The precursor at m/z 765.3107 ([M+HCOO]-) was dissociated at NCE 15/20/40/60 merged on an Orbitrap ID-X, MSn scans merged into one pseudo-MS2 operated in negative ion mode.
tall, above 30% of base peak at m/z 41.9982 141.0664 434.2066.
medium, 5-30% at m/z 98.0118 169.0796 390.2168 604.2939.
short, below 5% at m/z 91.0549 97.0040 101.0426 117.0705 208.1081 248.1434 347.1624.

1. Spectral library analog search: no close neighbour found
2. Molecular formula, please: C37H48N6O5S2
3. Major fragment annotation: 141.0664 C6H9N2O2-, 91.0549 C7H7-, 41.9982 CNO-
4. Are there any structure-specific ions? 41.9982 = cyanate
5. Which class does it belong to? Organic acids and derivatives > Carboxylic acids and derivatives > Amino acids, peptides, and analogues
6. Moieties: amide, alcohol, urea, carbamate, benzene ring, thiazole
7. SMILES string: CC(C)c1nc(CN(C)C(=O)NC(C(=O)NC(Cc2ccccc2)CC(O)C(Cc2ccccc2)NC(=O)OCc2cncs2)C(C)C)cs1
8. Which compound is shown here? ritonavir
